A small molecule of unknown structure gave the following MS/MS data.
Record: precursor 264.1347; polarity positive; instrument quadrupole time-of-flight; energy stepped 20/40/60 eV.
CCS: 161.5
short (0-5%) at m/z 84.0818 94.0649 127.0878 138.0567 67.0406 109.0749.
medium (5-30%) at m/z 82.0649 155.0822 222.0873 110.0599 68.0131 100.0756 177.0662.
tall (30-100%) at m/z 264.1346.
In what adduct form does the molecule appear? [M+H-CH3OH]+. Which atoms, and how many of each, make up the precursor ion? C13H18N3O3+. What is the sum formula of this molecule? C14H21N3O4. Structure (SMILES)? COCC1(C(N)=O)CCCN1C(=O)c1cc(C(C)C)no1.
